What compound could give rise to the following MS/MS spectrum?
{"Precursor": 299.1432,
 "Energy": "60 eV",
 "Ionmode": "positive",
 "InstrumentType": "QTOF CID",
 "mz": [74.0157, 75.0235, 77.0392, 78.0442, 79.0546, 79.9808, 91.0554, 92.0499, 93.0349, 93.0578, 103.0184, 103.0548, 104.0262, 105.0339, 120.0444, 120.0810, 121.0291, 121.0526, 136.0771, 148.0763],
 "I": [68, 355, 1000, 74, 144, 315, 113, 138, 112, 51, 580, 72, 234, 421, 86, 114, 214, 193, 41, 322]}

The [M+H]+ assignment implies a neutral mass of 299.1432 - 1.0073 = 298.1359 Da.
Elemental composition C14H22N2O3S (+2.7 ppm, RDBE 5), picked from 30 formulas within 10 ppm.
How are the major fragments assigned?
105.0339 C7H5O+, loss of C7H18N2O2S; benzoyl
103.0184 C7H3O+, loss of C7H20N2O2S
79.9808 H2NO2S+, loss of C14H21NO
77.0392 C6H5+, loss of C8H18N2O3S; phenyl
75.0235 C6H3+, loss of C8H20N2O3S
Annotated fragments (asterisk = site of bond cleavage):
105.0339 *C(=O)c1ccc(*)cc1
103.0184 *C(=O)c1ccc(*)cc1
79.9808 *NS(*)(=O)=O
77.0392 *c1ccc(*)cc1
Final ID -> CCNS(=O)(=O)c1ccc(C(=O)NC(CC)CC)cc1 | C14H22N2O3S
